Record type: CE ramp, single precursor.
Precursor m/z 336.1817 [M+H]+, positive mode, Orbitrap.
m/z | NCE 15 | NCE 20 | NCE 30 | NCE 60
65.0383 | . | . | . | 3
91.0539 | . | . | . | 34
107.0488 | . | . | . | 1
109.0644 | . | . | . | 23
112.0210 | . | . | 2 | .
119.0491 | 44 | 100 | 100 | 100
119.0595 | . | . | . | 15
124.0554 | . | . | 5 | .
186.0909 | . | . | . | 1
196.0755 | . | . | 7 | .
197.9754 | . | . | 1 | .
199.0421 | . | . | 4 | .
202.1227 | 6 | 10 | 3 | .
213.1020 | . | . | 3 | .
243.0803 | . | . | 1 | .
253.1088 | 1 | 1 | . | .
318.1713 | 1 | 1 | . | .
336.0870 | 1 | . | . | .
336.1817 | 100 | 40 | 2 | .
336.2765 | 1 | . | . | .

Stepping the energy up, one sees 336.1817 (C19H22N5O+) lose its lead to 119.0491 (C8H7O+).
fragments: 119.0491 C8H7O+, 91.0539 C7H7+
formula: C19H21N5O
smiles: Cc1ccc(C(=O)N2CCC(Nc3ncnn4cccc34)CC2)cc1
